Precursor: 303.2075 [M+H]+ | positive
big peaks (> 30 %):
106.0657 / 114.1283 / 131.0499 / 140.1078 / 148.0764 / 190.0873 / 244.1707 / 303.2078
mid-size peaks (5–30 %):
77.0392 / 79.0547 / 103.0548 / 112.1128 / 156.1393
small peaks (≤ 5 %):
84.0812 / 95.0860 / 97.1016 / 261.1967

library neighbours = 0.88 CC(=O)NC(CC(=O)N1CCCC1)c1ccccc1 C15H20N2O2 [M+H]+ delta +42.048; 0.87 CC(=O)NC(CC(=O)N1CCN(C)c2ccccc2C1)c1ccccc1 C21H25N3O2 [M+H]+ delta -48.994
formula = C18H26N2O2
precursor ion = C18H27N2O2+
fragments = 148.0764 C9H10NO+, 140.1078 C8H14NO+, 131.0499 C9H7O+, 114.1283 C7H16N+, 106.0657 C7H8N+
smiles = CC(=O)NC(CC(=O)N1CCCCCCC1)c1ccccc1
name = N-[3-(azocan-1-yl)-3-oxo-1-phenylpropyl]acetamide
instrument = Bruker timsTOF Pro 2
collision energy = stepped 20/40/60 eV
ccs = 174.1
